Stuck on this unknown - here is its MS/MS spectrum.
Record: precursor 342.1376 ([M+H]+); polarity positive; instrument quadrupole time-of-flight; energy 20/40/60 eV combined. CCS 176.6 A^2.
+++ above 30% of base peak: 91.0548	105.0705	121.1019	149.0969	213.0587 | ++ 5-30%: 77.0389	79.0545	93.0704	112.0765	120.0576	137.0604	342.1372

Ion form [M+H]+; neutral M computed as 342.1376 - 1.0073 = 341.1303.
Elemental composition C16H23NO5S (+1.8 ppm, RDBE 6), picked from 53 formulas within 10 ppm.
Proposed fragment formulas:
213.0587 C10H13O3S+, loss of C6H11NO2
149.0969 C10H13O+, loss of C6H11NO4S
121.1019 C9H13+, loss of C7H11NO5S
112.0765 C6H10NO+, loss of C10H14O4S
105.0705 C8H9+, loss of C8H15NO5S
93.0704 C7H9+, loss of C9H15NO5S
91.0548 C7H7+, loss of C9H17NO5S
79.0545 C6H7+, loss of C10H17NO5S
77.0389 C6H5+, loss of C10H19NO5S; phenyl
For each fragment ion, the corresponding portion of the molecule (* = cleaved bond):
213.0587 *S(=O)(=O)c1ccc(OCC)c(C)c1C
149.0969 *c1ccc(OCC)c(C)c1C
112.0765 *C(=O)C1CCN(*)CC1
105.0705 *c1ccc(*)c(C)c1C
Hence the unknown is CCOc1ccc(S(=O)(=O)N2CCC(C(=O)O)CC2)c(C)c1C, corresponding to C16H23NO5S.
